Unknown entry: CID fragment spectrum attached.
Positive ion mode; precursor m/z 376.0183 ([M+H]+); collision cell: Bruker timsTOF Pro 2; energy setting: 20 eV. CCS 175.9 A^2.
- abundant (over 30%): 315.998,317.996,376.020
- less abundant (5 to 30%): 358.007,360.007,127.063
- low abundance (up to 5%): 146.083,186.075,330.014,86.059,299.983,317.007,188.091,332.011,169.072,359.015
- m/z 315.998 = C12H12BrFNO3+
- Neutral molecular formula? C14H15BrFNO5
- Equivalents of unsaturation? 7
- Annotated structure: C(=O)(COc1ccc(Br)cc1F)N1CCOC(CC(=O)O)C1
